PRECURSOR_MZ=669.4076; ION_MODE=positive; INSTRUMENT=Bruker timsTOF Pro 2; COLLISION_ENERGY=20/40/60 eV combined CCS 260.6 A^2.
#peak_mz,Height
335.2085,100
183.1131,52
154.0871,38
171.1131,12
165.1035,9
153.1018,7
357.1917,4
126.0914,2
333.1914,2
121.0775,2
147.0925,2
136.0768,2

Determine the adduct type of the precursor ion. [2M+H]+
Candidate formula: C17H26N4O3
What's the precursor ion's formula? C34H53N8O6+
Molecular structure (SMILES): O=C(NCC1CCCOC1c1cn[nH]c1)N1CCC2CCC(O)C21
